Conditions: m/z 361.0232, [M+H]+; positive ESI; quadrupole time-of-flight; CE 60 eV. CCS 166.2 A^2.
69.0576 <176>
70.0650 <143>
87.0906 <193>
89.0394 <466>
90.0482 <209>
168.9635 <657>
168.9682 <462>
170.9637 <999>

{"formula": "C13H17BrN2O3S", "fragments": "168.9635 C7H6Br+; 89.0394 C7H5+; 87.0906 C4H11N2+; 70.0650 C4H8N+; 69.0576 C4H7N+", "rdbe": "6", "smiles": "NC1CCN(C(=O)CS(=O)(=O)Cc2cccc(Br)c2)C1"}
